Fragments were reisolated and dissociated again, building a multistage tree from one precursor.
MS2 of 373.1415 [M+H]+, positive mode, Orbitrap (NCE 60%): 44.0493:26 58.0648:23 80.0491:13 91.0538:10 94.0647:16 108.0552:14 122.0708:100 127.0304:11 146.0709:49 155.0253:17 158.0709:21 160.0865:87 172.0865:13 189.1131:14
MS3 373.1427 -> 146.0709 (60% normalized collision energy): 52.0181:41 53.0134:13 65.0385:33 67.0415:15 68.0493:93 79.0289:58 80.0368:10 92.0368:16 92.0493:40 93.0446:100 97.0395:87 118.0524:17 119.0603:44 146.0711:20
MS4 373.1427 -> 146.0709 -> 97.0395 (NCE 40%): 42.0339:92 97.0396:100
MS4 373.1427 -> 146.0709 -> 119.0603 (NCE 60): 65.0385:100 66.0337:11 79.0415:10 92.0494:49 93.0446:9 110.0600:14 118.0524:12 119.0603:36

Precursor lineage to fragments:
C19H22ClN4O2+ -(C11H14ClNO2)-> C8H8N3+ -(CHN)-> C7H7N2+
Formula: C19H21ClN4O2
Smiles: Cc1cc(OCC(=O)N2CC3CN(c4ncccn4)CC3C2)ccc1Cl
